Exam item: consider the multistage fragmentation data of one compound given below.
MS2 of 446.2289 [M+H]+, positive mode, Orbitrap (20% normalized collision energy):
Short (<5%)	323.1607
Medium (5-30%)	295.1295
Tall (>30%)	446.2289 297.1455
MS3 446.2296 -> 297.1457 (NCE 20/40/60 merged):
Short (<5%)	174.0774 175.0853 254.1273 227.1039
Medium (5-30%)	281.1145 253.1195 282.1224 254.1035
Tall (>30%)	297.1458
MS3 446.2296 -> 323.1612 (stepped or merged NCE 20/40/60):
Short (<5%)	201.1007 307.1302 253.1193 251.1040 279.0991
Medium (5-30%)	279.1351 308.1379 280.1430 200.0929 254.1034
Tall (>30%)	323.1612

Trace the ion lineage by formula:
C24H28N7O2+ -(C9H11NO)-> C15H17N6O+
C24H28N7O2+ -(C7H9NO)-> C17H19N6O+
Formula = C24H27N7O2
Smiles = c1ccc(OC)cc1Nc1nc(N2CCN(c3ccccc3OC)CC2)nc2c1cnn2C
